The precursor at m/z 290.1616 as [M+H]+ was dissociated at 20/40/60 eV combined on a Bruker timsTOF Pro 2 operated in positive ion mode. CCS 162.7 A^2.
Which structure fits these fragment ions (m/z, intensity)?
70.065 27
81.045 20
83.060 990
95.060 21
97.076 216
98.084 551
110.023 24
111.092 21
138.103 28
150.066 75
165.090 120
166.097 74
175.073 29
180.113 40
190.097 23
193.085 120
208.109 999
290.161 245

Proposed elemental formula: C14H19N5O2. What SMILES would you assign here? Cc1cc(C(=O)N2CCN(C)C(c3nccn3C)C2)no1. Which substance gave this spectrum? 1-methyl-4-(5-methyl-1,2-oxazole-3-carbonyl)-2-(1-methyl-1H-imidazol-2-yl)piperazine.
